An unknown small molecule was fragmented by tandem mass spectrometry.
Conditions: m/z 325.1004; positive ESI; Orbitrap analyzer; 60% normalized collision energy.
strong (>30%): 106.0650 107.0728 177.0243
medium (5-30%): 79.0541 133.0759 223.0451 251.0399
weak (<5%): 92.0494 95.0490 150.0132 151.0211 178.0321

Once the [M+H]+ adduct is accounted for, M = 325.1004 - 1.0073 = 324.0931 Da.
Mass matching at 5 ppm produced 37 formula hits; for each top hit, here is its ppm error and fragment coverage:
C10H12N8O5 +0.2 ppm, 100%
C18H16N2O2S -0.4 ppm, 100%
C8H14F2N8O2S +0.8 ppm, 100%
In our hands C18H16N2O2S and C10H12N8O5 covered the product ions equally; we went with C18H16N2O2S (-0.4 ppm, RDBE 12).
Breaking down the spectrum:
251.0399 C15H9NOS+, loss of C3H8NO
177.0243 C9H7NOS+, loss of C9H10NO
133.0759 C8H9N2+, loss of C10H8O2S
107.0728 C7H9N+, loss of C11H8NO2S
106.0650 C7H8N+, loss of C11H9NO2S
Which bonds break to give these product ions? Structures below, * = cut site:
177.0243 *N=Cc1sc2ccccc2c1O*
133.0759 *C=NN(C)c1ccccc1
107.0728 *N(C)c1ccccc1
106.0650 *N(C)c1ccccc1
Verdict: c1ccc(N(C)N=Cc2sc3ccccc3c2OC(C)=O)cc1 (formula C18H16N2O2S).
